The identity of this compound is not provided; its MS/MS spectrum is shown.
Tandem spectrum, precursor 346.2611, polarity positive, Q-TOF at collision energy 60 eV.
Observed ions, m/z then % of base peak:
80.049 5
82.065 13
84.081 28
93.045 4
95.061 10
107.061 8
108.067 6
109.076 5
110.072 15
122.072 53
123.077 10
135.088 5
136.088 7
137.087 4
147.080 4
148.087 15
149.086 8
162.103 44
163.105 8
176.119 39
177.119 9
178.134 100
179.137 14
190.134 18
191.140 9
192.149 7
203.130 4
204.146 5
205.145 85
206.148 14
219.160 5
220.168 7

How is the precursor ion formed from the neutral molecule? [M+H]+
Formula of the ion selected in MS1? C19H32N5O+
Composition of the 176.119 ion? C10H14N3+
Formula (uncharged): C19H31N5O
What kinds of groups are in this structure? amide; tertiary amine; aniline nitrogen; piperidine; pyrrolidine; pyrimidine
Elucidated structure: CC(=O)N1CCC(CN(C)Cc2cc(C)nc(N3CCCCC3)n2)C1
Name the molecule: 1-(3-{[methyl({[6-methyl-2-(piperidin-1-yl)pyrimidin-4-yl]methyl})amino]methyl}pyrrolidin-1-yl)ethan-1-one
